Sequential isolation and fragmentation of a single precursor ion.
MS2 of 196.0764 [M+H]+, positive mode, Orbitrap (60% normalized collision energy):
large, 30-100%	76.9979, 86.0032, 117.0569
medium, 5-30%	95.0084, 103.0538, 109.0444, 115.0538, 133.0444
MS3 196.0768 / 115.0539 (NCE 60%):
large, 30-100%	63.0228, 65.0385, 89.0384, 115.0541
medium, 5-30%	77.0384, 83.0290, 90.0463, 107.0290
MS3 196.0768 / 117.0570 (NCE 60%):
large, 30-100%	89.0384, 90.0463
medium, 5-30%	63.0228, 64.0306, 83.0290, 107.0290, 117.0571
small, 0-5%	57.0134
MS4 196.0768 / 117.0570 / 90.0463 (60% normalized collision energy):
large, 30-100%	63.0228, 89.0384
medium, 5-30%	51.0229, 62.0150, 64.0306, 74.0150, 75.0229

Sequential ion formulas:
C10H11FNO2+, minus CH4FNO2 gives C9H7+
C10H11FNO2+, minus C2H4FO2 gives C8H7N+, minus CHN gives C7H6+
Composition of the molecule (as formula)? C10H10FNO2. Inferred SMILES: c1cc2c(c(C(=O)O)c1F)CNCC2.
